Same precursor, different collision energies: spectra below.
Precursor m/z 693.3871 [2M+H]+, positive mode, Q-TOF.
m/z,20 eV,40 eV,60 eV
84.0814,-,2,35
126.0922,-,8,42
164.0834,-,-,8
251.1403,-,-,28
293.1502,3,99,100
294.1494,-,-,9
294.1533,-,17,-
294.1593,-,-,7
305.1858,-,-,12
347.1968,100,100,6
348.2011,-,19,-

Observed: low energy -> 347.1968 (C19H27N2O4+) base peak; high energy -> 293.1502 (C15H21N2O4+) base peak.
Neutral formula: C19H26N2O4. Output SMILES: CC(=O)N1CCC(NC(=O)COc2ccc(OCC3CC3)cc2)CC1.
